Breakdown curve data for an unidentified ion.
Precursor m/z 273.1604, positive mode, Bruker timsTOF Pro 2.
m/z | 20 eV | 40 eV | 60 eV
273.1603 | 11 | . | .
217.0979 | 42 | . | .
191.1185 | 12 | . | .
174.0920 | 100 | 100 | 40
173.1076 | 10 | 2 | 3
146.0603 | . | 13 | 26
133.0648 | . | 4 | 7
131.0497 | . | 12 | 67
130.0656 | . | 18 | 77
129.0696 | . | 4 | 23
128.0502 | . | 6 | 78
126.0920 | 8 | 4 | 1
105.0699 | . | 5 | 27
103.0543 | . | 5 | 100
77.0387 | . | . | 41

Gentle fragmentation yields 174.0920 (C11H12NO+) as the main ion, while stronger fragmentation makes 103.0543 (C8H7+) the main ion.
{"adduct": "[M+H]+", "fragments": "217.0979 C12H13N2O2+; 191.1185 C11H15N2O+; 174.0920 C11H12NO+; 146.0603 C9H8NO+; 131.0497 C9H7O+; 130.0656 C9H8N+; 129.0696 C10H9+; 128.0502 C9H6N+", "formula": "C16H20N2O2", "smiles": "O=C(CC1CC1)NCCN1CCc2ccccc2C1=O"}
